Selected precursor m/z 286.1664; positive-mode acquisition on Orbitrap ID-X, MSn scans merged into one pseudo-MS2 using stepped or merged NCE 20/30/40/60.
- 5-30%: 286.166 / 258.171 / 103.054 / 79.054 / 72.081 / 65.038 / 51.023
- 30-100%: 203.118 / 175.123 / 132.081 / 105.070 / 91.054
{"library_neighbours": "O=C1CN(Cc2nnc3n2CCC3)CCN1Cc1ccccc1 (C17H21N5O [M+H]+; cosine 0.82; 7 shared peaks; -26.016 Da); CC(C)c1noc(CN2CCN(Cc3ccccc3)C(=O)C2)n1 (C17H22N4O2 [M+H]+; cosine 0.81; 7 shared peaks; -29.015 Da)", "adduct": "[M+H]+", "neutral_mass": "285.1590", "formula": "C15H19N5O", "fragments": "258.171 C14H20N5+, 203.118 C12H15N2O+, 175.123 C11H15N2+, 132.081 C9H10N+, 105.070 C8H9+, 103.054 C8H7+, 91.054 C7H7+, 72.081 C4H10N+", "neutral_losses": "CO (carbon monoxide) to 258.171", "diagnostic_ions": "91.054 = benzyl/tropylium", "smiles": "Cn1ncnc1CN1CCN(Cc2ccccc2)C(=O)C1"}
